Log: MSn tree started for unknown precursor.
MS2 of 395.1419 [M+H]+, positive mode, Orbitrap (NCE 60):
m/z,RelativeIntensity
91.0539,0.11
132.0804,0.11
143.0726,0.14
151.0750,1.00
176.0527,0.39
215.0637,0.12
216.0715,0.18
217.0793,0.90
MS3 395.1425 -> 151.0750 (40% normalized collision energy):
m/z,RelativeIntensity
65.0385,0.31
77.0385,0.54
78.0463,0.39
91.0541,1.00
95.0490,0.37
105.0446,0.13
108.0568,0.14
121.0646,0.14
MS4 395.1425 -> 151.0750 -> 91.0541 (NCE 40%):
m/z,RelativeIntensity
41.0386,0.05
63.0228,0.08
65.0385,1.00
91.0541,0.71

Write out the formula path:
C22H23N2O3S+ -(C13H12N2OS)-> C9H11O2+ -(C2H4O2)-> C7H7+
formula: C22H22N2O3S
smiles: COc1cc(CC(=O)N2CCc3cc(-c4csc(C)n4)ccc32)cc(OC)c1
name: 2-(3,5-DIMETHOXYPHENYL)-1-[5-(2-METHYL-1,3-THIAZOL-4-YL)-2,3-DIHYDRO-1H-INDOL-1-YL]ETHAN-1-ONE
